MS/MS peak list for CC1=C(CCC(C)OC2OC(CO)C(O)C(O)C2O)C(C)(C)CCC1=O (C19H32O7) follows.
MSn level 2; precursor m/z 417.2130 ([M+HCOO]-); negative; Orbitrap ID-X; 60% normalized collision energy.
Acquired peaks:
284.0314 2
255.0286 20
227.0340 16
71.0135 2 C3H3O2-
59.0135 5 C2H3O2-
44.9978 100 CHO2-
